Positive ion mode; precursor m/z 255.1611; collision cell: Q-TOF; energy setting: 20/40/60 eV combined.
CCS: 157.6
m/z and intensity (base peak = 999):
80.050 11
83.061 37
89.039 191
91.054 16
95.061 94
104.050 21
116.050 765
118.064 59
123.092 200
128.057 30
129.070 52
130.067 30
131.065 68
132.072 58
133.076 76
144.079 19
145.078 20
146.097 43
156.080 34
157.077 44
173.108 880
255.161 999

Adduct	[M+H]+
Formula	C15H18N4
Smiles	Cc1cnn(CC(C)NCc2ccccc2C#N)c1
